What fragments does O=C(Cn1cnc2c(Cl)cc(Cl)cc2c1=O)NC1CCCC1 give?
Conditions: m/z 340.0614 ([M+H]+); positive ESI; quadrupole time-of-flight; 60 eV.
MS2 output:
STRONG (>30%): 214.978 [C8H5Cl2N2O+]. MEDIUM (5-30%): 159.971 169.955 171.970 172.967 187.967 196.967 [C8H3Cl2N2+] 197.953 [C8H2Cl2NO+] 197.964 198.984 [C8H5Cl2N2+] 199.967. WEAK (<5%): 65.040 [C5H5+] 67.056 [C5H7+] 84.082 [C5H10N+] 98.004 98.098 [C6H12N+] 108.985 123.995 152.995.
